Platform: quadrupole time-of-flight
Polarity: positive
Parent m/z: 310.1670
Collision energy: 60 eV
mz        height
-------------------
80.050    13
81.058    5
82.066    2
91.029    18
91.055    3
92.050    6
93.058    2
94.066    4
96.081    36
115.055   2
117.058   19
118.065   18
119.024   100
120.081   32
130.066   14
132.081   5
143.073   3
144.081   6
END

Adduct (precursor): [M+H]+
Which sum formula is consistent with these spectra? C17H19N5O
2D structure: CN1CCC(CNC(=O)c2c[nH]c(C#N)c2)C1c1cccnc1
